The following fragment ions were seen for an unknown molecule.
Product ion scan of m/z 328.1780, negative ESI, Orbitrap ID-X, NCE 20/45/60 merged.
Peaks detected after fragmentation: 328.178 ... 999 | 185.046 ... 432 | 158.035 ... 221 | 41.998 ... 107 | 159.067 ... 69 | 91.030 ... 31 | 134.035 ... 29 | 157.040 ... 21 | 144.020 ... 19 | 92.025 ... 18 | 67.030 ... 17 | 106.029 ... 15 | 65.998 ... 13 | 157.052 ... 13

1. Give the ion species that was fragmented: [M-H]-
2. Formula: C17H23N5O2
3. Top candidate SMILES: COCC1(C)CCN(C(=O)Nc2ccc(-n3cccn3)nc2)CC1
